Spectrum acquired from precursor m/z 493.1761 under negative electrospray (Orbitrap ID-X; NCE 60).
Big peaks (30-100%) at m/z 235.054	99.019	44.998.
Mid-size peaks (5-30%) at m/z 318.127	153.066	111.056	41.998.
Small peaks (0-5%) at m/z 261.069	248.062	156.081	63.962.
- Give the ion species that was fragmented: [M+HCOO]-
- Possible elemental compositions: C21H28N4O5S (-0.3 ppm), C24H33ClN2S2 (+1.2 ppm), C19H25ClF4N6 (+3.0 ppm), C20H33ClN2O5S (-4.4 ppm); 102 CHNOPSFCl formulas within 5 ppm
- What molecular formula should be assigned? C21H28N4O5S
- Inferred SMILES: CCOC(=O)CNC(=O)NC1CCN(C2=NS(=O)(=O)C(c3ccc(C)cc3)=C2C)CC1
- Proposed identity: ETHYL N-({1-[4-METHYL-5-(4-METHYLPHENYL)-1,1-DIOXIDO-3-ISOTHIAZOLYL]-4-PIPERIDINYL}CARBAMOYL)GLYCINATE
